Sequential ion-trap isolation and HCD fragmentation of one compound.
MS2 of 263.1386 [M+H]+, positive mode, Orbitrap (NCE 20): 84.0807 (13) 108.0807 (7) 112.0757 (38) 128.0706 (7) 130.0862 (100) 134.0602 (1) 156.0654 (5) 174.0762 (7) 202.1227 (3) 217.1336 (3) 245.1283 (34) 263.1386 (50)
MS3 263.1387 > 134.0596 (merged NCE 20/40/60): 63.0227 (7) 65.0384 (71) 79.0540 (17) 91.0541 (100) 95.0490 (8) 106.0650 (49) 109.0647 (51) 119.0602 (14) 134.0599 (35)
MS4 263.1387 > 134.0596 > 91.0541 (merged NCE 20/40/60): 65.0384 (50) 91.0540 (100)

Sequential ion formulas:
C14H19N2O3+ -(C6H11NO2)-> C8H8NO+ -(CHNO)-> C7H7+
FORMULA	C14H18N2O3
SMILES	Cc1cccc(NC(=O)N2CCCC(C(=O)O)C2)c1
NAME	1-[(3-methylphenyl)carbamoyl]piperidine-3-carboxylic acid
